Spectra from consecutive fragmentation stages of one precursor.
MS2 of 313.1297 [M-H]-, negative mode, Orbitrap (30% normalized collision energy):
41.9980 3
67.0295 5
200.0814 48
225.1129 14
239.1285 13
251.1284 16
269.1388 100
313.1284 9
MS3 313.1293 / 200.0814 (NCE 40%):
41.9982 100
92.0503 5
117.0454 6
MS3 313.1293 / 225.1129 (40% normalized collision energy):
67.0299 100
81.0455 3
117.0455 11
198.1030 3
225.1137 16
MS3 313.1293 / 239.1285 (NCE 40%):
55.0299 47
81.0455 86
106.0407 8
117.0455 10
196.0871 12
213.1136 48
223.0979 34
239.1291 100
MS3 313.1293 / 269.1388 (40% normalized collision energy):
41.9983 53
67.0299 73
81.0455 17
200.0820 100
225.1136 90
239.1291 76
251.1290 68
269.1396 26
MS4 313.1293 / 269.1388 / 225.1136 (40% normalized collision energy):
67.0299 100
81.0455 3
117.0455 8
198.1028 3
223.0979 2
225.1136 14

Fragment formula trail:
C16H17N4O3-, minus C5H7NO2 gives C11H10N3O-
C16H17N4O3-, minus C3H4O3 gives C13H13N4-
C16H17N4O3-, minus C2H2O3 gives C14H15N4-
C16H17N4O3-, minus CO2 gives C15H17N4O-, minus C2H4O gives C13H13N4-
Question: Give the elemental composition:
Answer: C16H18N4O3
Question: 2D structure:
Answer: Cc1cc(Nc2ccccc2C(=O)O)nc(N2CCOCC2)n1
Question: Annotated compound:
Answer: 2-((6-Methyl-2-morpholin-4-ylpyrimidin-4-yl)amino)benzoic acid
